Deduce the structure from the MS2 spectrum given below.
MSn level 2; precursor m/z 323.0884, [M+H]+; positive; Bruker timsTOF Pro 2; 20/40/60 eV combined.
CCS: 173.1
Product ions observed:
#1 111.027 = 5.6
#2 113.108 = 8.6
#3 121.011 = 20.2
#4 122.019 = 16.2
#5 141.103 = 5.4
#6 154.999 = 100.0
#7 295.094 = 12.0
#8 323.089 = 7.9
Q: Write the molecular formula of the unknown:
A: C15H18N2O2S2
Q: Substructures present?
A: amide; lactam; thioether; piperazine; thiophene
Q: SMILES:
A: c1cc2c(s1)CCSC2C(=O)N1CCN(C2CC2)C(=O)C1
